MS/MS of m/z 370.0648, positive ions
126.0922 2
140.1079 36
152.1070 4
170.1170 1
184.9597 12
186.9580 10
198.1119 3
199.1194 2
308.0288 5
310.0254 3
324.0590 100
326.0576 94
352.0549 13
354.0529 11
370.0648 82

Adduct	[M+H]+
Formula	C16H20BrNO4
Fragments	352.0549 C16H19BrNO3+; 324.0590 C15H19BrNO2+; 140.1079 C8H14NO+
Smiles	O=C(O)CCC1CCCN(C(=O)COc2cccc(Br)c2)C1
Instrument	Bruker timsTOF Pro 2
Collision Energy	20 eV
Ccs	176.8
